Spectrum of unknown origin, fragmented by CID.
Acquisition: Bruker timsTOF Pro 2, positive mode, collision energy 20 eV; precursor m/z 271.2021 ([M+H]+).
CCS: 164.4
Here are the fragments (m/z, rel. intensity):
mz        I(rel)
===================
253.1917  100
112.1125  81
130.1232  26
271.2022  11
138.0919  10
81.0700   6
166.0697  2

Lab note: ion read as [M+H]+, so M = 271.2021 - 1.0073 = 270.1948 Da.
The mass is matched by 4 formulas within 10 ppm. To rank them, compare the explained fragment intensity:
C14H26N2O3 +1.8 ppm, 99%
C12H23FN6 -7.4 ppm, 39%
C7H23FN8O2 +7.5 ppm, 16%
C14H26N2O3 explains m/z 253.1917 as C14H25N2O2+, a fragment for which C12H23FN6 has no subformula.
Top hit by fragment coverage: C14H26N2O3 [+1.8 ppm, RDBE 3]
Annotated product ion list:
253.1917 C14H25N2O2+, loss of water (H2O)
138.0919 C8H12NO+, loss of C6H15NO2
130.1232 C7H16NO+, loss of C7H11NO2
112.1125 C7H14N+, loss of C7H13NO3
81.0700 C6H9+, loss of C8H18N2O3
Which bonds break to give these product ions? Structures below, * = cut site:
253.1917 *C1(CN(C)C(=O)NC2CCCOCC2)CCCC1
138.0919 *C(=O)N(C)CC1(*)CCCC1
130.1232 *N(C)CC1(O)CCCC1
112.1125 *N(C)CC1(*)CCCC1
This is 3-[(1-hydroxycyclopentyl)methyl]-3-methyl-1-(oxepan-4-yl)urea (C14H26N2O3): CN(CC1(O)CCCC1)C(=O)NC1CCCOCC1
